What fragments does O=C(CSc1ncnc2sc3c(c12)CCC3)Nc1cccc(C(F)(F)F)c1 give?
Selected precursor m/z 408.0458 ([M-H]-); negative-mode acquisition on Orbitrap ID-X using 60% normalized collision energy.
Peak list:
**abundant, above 30% of base peak** 207.0046 [C9H7N2S2-]
**less abundant, 5-30%** 191.0276 334.0622
**low abundance, below 5%** 176.9982 187.0326 204.9888
